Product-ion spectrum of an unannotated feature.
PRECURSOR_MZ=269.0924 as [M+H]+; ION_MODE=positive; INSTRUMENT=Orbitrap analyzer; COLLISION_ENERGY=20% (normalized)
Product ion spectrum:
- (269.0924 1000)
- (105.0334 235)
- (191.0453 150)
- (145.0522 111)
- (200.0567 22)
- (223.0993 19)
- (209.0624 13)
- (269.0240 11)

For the [M+H]+ case the neutral comes to 269.0924 - 1.0073 = 268.0851 Da.
15 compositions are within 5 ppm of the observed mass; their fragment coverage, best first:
C15H12N2O3 +1.2 ppm, 94%
C12H13FN2O4 -3.0 ppm, 94%
C8H12N8OS -1.3 ppm, 70%
C10H13ClN6O +4.4 ppm, 63%
C7H14ClFN6O2 +0.2 ppm, 51%
Candidate C15H12N2O3 preferred (+1.2 ppm, RDBE 11); candidates such as C12H13FN2O4 achieve the same coverage only with more heteroatom kinds.
Top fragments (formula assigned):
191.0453 C9H7N2O3+, loss of benzene (C6H6)
145.0522 C9H7NO+, loss of C6H6NO2
105.0334 C7H5O+, loss of C8H8N2O2; benzoyl
Interpreted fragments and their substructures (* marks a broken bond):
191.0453 *C(=O)C=CNc1cccc([N+](=O)[O-])c1
145.0522 *NC=CC(=O)c1ccccc1
105.0334 *C(=O)c1ccccc1
Best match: O=C(C=CNc1cccc([N+](=O)[O-])c1)c1ccccc1 [C15H12N2O3]
